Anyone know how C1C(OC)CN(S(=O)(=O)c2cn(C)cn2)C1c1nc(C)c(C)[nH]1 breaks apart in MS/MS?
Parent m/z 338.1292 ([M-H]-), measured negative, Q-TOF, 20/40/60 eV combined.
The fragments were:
306.104 = 1.00 (C13H16N5O2S-)
133.077 = 0.52 (C8H9N2-)
145.008 = 0.52 (C4H5N2O2S-)
81.046 = 0.28 (C4H5N2-)
338.130 = 0.06 (C14H20N5O3S-)
160.018 = 0.04 (C4H6N3O2S-)
131.060 = 0.03 (C8H7N2-)
